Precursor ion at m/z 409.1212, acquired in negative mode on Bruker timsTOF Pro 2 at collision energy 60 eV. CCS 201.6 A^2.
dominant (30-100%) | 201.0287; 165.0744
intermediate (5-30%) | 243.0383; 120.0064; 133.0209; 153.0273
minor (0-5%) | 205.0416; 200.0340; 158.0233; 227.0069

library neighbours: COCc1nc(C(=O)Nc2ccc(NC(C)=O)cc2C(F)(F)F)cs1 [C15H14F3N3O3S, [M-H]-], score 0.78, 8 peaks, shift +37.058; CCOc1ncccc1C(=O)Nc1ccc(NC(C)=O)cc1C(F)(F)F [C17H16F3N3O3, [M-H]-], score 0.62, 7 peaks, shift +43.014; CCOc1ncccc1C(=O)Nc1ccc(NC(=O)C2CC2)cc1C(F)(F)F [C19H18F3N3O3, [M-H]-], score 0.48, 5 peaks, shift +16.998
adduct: [M-H]-
neutral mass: 410.1276
formula: C20H21F3N2O2S
smiles: c12sc(C(=O)Nc3ccc(NC(C)=O)cc3C(F)(F)F)cc1CCCCCC2
